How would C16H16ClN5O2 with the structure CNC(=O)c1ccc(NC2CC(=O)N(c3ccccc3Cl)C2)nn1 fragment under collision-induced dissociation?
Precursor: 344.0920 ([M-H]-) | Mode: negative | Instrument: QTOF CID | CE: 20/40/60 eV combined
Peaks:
         m/z       I(rel)          ion
======================================
    344.0929           35 C16H15ClN5O2-
    302.0817            3 C14H13ClN5O-
    175.0620           12     C8H7N4O-
    168.0218           12    C8H7ClNO-
    151.0624           46     C6H7N4O-
    126.0113          100     C6H5ClN-
    118.0406           12      C6H4N3-
     94.0413           17      C4H4N3-
     90.0353            7       C6H4N-
